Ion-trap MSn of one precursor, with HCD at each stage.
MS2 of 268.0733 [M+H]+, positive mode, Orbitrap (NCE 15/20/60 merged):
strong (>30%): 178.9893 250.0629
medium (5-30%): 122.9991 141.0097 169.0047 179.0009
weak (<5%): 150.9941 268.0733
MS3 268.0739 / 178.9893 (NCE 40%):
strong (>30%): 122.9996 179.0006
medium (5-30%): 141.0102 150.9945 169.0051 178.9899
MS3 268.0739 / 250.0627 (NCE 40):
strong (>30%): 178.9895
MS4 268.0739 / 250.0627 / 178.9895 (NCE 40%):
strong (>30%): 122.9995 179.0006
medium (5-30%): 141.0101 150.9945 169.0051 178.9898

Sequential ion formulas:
C13H15ClNO3+, minus C4H11NO gives C9H4ClO2+
C13H15ClNO3+, minus H2O gives C13H13ClNO2+, minus C4H9N gives C9H4ClO2+
1. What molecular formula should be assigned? C13H14ClNO3
2. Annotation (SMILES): CC(C)(O)CNC(=O)c1ccc(Cl)c2occc12
